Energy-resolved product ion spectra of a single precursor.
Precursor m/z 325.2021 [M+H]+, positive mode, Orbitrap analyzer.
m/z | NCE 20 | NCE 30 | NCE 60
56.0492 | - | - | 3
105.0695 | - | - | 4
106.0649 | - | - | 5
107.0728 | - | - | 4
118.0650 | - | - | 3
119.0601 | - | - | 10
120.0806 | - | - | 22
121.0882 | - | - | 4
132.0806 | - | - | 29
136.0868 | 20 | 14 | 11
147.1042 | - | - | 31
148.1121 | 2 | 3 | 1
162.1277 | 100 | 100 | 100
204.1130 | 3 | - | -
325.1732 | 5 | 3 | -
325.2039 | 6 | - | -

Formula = C19H24N4O
Name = 2-(2,4-dimethylanilino)-N'-[(6-methyl-2-pyridinyl)methylene]butanohydrazide
Smiles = CCC(Nc1ccc(C)cc1C)C(=O)NN=Cc1cccc(C)n1
